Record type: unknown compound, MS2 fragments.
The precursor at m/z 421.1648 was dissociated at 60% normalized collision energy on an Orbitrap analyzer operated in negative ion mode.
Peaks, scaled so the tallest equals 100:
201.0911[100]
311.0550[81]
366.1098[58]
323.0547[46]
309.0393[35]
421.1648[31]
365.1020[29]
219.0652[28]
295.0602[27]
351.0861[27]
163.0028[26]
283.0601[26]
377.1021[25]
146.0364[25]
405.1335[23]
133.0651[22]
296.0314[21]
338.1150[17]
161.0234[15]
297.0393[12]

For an [M-H]- ion, the uncharged species has mass 421.1648 + 1.0073 = 422.1721 Da.
Got 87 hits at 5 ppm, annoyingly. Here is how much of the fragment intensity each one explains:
C20H27ClN4O4 0.0 ppm, 100%
C23H28F2O3S -1.5 ppm, 100%
C25H26O6 -2.0 ppm, 100%
Tie-break: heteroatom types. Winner C25H26O6 (-2.0 ppm, RDBE 13); runner-up C20H27ClN4O4 needs more element kinds.
Candidate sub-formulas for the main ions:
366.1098 C21H18O6-, loss of C4H7
365.1020 C21H17O6-, loss of butene (C4H8)
351.0861 C20H15O6-, loss of C5H10
311.0550 C17H11O6-, loss of C8H14
309.0393 C17H9O6-, loss of C8H16
295.0602 C17H11O5-, loss of C8H14O
201.0911 C13H13O2-, loss of C12H12O4
Each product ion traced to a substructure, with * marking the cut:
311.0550 *Cc1cc(-c2cc(=O)c3c(O)cc(O)c(C*)c3o2)cc(O)c1O
309.0393 *Cc1cc(-c2cc(=O)c3c(O)cc(O)c(C*)c3o2)cc(O)c1O
Result: Epimedokoreanin B | C25H26O6 | CC(C)=CCc1cc(-c2cc(=O)c3c(O)cc(O)c(CC=C(C)C)c3o2)cc(O)c1O
Which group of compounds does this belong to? Flavonoids
